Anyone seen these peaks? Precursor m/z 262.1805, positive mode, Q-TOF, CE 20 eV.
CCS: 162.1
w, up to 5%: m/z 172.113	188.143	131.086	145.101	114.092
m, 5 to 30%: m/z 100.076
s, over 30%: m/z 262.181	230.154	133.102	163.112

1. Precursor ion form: [M+H-CH3OH]+
2. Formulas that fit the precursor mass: C10H27N7OS (-1.2 ppm), C17H27NO3 (+1.2 ppm), C12H28ClN5O (+4.1 ppm), C11H28N5O2P (+4.7 ppm); 9 CHNOPSFCl formulas within 10 ppm
3. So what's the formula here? C17H27NO3
4. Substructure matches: methoxy, tertiary amine, benzene ring, morpholine
5. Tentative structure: CC1COC(c2cc(C)ccc2C)CN1CC(OC)OC
